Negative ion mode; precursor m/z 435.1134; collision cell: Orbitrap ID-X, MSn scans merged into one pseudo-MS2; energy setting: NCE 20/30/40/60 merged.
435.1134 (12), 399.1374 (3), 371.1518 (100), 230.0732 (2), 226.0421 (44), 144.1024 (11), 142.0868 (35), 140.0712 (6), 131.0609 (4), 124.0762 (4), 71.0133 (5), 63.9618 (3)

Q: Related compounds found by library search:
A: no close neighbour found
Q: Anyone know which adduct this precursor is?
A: [M-H]-
Q: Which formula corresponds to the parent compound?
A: C21H25ClN2O4S
Q: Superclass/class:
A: Fatty Acyls / Fatty acids and conjugates
Q: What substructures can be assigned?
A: carboxylic acid, secondary amine, aniline nitrogen, sulfonamide, benzene ring, aryl chloride
Q: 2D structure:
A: c1ccc2c(c1)C(NCCCCCCC(=O)O)c1ccc(Cl)cc1S(=O)(=O)N2C
Q: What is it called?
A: Tianeptine
